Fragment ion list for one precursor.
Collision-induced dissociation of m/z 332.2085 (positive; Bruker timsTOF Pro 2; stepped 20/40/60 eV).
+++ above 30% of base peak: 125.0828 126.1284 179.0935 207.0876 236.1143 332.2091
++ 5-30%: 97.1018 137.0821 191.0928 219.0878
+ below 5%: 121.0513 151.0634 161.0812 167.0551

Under [M+H]+, neutral M equals 332.2085 - 1.0073 = 331.2012 Da.
Against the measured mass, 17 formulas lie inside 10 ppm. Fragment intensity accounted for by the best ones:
C17H25N5O2 +1.2 ppm, 100%
C17H33NOS2 +2.6 ppm, 98%
C15H30N3O3P -3.8 ppm, 99%
C16H29NO6 +5.2 ppm, 99%
C17H30FNO2S +9.3 ppm, 100%
Tied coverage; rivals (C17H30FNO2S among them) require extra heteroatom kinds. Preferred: C17H25N5O2, +1.2 ppm, RDBE 8.
Taking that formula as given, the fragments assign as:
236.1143 C10H14N5O2+, loss of C7H12
219.0878 C10H11N4O2+, loss of C7H15N
207.0876 C9H11N4O2+, loss of C8H15N
179.0935 C8H11N4O+, loss of C9H15NO
126.1284 C8H16N+, loss of C9H10N4O2
125.0828 C5H9N4+, loss of C12H17NO2
97.1018 C7H13+, loss of C10H13N5O2
Cleaved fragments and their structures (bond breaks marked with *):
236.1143 *N1CC(C(=O)Nc2nncn2C2CC2)CC1=O
219.0878 *CC(CC(*)=O)C(=O)Nc1nncn1C1CC1
207.0876 *C(=O)CC(*)C(=O)Nc1nncn1C1CC1
126.1284 *CN(*)C1CCC(C)CC1
Matched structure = N-(4-cyclopropyl-4H-1,2,4-triazol-3-yl)-1-(4-methylcyclohexyl)-5-oxopyrrolidine-3-carboxamide, C17H25N5O2, CC1CCC(N2CC(C(=O)Nc3nncn3C3CC3)CC2=O)CC1
